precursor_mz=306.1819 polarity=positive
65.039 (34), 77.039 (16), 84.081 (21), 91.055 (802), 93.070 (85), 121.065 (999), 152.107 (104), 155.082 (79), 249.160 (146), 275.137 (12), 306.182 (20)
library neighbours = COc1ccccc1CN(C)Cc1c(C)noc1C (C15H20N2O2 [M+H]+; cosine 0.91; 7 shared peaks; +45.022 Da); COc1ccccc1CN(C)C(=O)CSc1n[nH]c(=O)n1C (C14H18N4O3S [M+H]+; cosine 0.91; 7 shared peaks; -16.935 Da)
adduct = [M+H]+
formula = C16H23N3O3
diagnostic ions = 91.055 = benzyl/tropylium
groups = lactam, methoxy, urea, benzene ring
name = 3-[(2-methoxyphenyl)methyl]-3-methyl-1-(2-oxoazepan-3-yl)urea
smiles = COc1ccccc1CN(C)C(=O)NC1CCCCNC1=O
instrument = Bruker timsTOF Pro 2
collision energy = 20/40/60 eV combined
ccs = 168.3
